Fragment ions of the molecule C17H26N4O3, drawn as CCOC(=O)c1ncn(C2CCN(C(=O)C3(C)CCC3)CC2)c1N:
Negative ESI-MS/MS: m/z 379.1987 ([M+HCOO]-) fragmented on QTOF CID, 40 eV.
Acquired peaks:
108.020=100 C4H2N3O-
112.077=16 C6H10NO-
146.074=4 C8H8N3-
154.062=85 C6H8N3O2-
174.066=11 C9H8N3O-
220.109=20 C11H14N3O2-
Ion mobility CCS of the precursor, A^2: 201.8
